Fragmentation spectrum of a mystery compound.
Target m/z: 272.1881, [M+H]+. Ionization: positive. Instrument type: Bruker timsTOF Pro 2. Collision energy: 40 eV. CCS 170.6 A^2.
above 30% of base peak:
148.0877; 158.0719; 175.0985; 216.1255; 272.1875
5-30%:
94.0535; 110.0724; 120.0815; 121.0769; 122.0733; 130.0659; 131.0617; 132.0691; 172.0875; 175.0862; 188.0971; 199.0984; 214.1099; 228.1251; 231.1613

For [M+H]+ the neutral molecule weighs 272.1881 - 1.0073 = 271.1808.
Filtering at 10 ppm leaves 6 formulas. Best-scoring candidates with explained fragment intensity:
C12H22FN5O -0.1 ppm, 26%
C14H26ClN3 -2.6 ppm, 35%
C15H21N5 +4.2 ppm, 94%
C12H25N5S -8.3 ppm, 17%
C14H25NO4 +9.1 ppm, 51%
Peak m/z 94.0535 is consistent with C5H6N2+, a subformula of C15H21N5 but not of C14H25NO4.
Highest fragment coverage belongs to C15H21N5, which deviates by +4.2 ppm and has RDBE 8.
Candidate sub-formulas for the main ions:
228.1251 C12H14N5+, loss of C3H8
216.1255 C11H14N5+, loss of butene (C4H8)
199.0984 C11H11N4+, loss of C4H11N
148.0877 C8H10N3+, loss of C7H12N2
131.0617 C8H7N2+, loss of C7H15N3
122.0733 C6H8N3+, loss of C9H14N2
120.0815 C8H10N+, loss of C7H12N4
110.0724 C5H8N3+, loss of C10H14N2
94.0535 C5H6N2+, loss of C10H16N3
Matched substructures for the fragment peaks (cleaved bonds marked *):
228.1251 *Cn1ncc(Nc2ccnc(C)n2)c1C1CC1
216.1255 *n1ncc(Nc2ccnc(C)n2)c1C1CC1
122.0733 *Nc1cnn(*)c1C1CC1
110.0724 *Nc1ccnc(C)n1
Spectrum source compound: Cc1nccc(Nc2cnn(CC(C)C)c2C2CC2)n1, C15H21N5.
